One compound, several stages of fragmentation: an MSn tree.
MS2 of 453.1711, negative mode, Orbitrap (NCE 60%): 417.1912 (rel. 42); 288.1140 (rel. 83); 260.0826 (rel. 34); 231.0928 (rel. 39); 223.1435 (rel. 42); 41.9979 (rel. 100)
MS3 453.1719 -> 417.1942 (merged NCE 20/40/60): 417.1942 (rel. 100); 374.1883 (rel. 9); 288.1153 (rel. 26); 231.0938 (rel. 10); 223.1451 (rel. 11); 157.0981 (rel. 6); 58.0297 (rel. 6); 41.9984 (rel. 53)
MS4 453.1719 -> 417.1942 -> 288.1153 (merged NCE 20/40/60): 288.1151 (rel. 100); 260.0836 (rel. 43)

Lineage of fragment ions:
C21H27ClFN4O4- -(ClH)-> C21H26FN4O4- -(C6H11NO2)-> C15H15FN3O2-
{"adduct": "[M+Cl]-", "formula": "C21H27FN4O4", "smiles": "O=C(CN1CCC2(CC1)NC(=O)N(Cc1ccc(F)cc1)C2=O)NCC1CCCO1"}
